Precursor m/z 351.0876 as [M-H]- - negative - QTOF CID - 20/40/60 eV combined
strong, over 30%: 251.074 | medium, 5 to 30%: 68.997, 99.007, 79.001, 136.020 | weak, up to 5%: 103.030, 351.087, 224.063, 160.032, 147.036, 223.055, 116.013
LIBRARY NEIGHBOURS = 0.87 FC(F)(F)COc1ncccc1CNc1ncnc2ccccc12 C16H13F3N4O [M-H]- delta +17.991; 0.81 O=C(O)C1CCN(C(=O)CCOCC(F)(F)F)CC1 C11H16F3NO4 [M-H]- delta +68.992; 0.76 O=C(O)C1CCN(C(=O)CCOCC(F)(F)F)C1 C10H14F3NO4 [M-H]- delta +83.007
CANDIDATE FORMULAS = C16H12F4N4O (+0.4 ppm), C11H18F2N6OS2 (-0.8 ppm), C11H22ClFO9 (+3.5 ppm); 117 CHNOPSFCl formulas within 10 ppm
FORMULA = C16H12F4N4O
GROUPS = benzene ring, pyridine, pyrimidine, trifluoromethyl, aryl fluoride
SMILES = Fc1ccc2c(NCc3cccnc3OCC(F)(F)F)ncnc2c1
